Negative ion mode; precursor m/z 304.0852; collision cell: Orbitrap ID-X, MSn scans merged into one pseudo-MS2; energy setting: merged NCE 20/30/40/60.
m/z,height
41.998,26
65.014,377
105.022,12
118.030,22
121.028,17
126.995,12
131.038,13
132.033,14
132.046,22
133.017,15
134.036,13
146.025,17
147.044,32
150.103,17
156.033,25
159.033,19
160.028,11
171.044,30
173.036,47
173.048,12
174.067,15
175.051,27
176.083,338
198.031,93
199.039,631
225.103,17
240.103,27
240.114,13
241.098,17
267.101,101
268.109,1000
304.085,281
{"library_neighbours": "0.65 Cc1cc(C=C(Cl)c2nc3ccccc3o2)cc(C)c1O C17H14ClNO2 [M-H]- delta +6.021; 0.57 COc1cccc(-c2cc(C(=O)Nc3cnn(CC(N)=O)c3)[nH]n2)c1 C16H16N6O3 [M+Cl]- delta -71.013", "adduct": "[M-H]-", "formula": "C15H16ClN3O2", "groups": "amide, phenol, benzene ring, pyrazole, aryl chloride", "smiles": "O=C(Nc1cc(C2CCCC2)[nH]n1)c1cc(O)ccc1Cl", "name": "2-chloro-N-(5-cyclopentyl-1H-pyrazol-3-yl)-5-hydroxybenzamide"}
